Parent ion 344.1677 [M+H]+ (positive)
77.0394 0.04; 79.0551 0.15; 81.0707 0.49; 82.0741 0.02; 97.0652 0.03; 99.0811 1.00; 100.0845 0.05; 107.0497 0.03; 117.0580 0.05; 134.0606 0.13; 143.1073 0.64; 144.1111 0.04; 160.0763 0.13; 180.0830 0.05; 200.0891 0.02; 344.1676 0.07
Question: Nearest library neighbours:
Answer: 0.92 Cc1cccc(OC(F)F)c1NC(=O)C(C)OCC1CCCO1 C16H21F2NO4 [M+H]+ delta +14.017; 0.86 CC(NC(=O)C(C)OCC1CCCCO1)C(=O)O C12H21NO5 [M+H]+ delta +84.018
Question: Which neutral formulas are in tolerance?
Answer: C17H23F2NO4 (+2.6 ppm), C12H24ClF2N5O2 (+5.1 ppm), C16H21N7S (+7.3 ppm); 47 CHNOPSFCl formulas within 10 ppm
Question: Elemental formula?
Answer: C17H23F2NO4
Question: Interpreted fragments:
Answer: 143.1073 C8H15O2+; 134.0606 C8H8NO+; 99.0811 C6H11O+; 81.0707 C6H9+
Question: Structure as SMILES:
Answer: c1(C)cccc(OC(F)F)c1NC(=O)C(C)OCC1CCCCO1
Question: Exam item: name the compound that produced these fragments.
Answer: N-[2-(difluoromethoxy)-6-methylphenyl]-2-[(oxan-2-yl)methoxy]propanamide
Question: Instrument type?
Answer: Bruker timsTOF Pro 2
Question: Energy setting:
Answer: 20/40/60 eV combined
Question: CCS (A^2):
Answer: 174.8
